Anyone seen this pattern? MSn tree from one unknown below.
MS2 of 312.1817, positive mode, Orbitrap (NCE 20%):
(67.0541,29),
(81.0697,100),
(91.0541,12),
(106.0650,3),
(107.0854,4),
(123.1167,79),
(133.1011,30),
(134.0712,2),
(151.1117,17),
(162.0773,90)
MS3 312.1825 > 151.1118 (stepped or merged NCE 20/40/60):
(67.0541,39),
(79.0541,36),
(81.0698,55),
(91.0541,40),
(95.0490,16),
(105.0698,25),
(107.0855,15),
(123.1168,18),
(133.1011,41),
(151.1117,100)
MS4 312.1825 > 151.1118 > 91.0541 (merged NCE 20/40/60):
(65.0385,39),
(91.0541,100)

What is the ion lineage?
C17H22N5O+ -(C7H7N5)-> C10H15O+ -(C3H8O)-> C7H7+
1. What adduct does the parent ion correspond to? [M+H]+
2. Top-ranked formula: C17H21N5O
3. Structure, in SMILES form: O=C(Nc1ccccc1-c1nn[nH]n1)C1CCC(C2CC2)CC1
